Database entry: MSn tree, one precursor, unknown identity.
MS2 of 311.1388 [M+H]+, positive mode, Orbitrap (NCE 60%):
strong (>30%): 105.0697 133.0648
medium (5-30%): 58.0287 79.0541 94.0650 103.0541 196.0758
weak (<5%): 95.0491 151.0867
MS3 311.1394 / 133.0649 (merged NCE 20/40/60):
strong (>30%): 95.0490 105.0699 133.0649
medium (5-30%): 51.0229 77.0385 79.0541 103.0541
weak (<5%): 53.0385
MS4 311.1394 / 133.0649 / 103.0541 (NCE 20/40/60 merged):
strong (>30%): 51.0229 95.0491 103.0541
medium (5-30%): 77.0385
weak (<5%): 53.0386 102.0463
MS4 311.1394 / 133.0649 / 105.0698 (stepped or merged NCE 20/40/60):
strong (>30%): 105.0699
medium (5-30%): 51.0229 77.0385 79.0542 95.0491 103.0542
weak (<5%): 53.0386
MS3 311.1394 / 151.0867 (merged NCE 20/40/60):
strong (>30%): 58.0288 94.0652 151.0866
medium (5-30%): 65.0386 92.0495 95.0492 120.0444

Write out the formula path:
C18H19N2O3+, minus C9H10N2O2 gives C9H9O+, minus CH2O gives C8H7+
C18H19N2O3+, minus C9H10N2O2 gives C9H9O+, minus CO gives C8H9+
C18H19N2O3+, minus C10H8O2 gives C8H11N2O+
{"formula": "C18H18N2O3", "smiles": "c1ccc2c(c1)OCCC2C(=O)Nc1cccc(C(=O)NC)c1"}
